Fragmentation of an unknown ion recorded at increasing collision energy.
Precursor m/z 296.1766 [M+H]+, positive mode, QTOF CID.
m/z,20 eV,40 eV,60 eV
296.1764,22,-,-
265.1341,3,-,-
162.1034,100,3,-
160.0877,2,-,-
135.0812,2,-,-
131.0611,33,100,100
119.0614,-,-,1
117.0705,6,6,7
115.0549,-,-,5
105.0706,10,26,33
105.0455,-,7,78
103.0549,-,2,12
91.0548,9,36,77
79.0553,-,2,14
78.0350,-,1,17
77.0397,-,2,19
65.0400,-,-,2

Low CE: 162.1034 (C9H12N3+) most intense. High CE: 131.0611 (C8H7N2+) most intense.
fragments: 162.1034 C9H12N3+, 131.0611 C8H7N2+, 105.0706 C8H9+, 103.0549 C8H7+, 91.0548 C7H7+, 79.0553 C6H7+, 77.0397 C6H5+
formula: C18H21N3O
smiles: CN(Cc1cn2ccccc2n1)C(CCO)c1ccccc1
